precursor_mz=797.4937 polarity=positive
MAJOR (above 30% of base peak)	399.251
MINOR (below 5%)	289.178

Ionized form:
[2M+H]+
So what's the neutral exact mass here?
398.2430
Predicted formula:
C21H30N6O2
Give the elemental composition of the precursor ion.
C42H61N12O4+
Annotated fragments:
399.251 C21H31N6O2+, 289.178 C14H21N6O+
Elucidated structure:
Cc1nn(C)c(C)c1-c1cc(C(=O)NC2CCN(C(=O)C3CCCCC3)C2)[nH]n1
Instrument:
Bruker timsTOF Pro 2
Collision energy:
20 eV
CCS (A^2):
277.8
